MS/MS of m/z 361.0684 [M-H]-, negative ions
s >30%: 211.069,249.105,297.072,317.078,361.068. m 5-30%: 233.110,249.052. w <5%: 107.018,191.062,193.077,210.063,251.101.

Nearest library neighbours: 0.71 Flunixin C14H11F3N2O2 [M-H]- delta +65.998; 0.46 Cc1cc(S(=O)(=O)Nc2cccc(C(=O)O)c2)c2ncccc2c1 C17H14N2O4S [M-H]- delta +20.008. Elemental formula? C14H16F2N2O5S. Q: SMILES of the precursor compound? CCCS(=O)(=O)Nc1cc(NC(=O)C2(C(=O)O)CC2)c(F)cc1F. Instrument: Bruker timsTOF Pro 2. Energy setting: 20 eV. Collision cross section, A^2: 178.6.
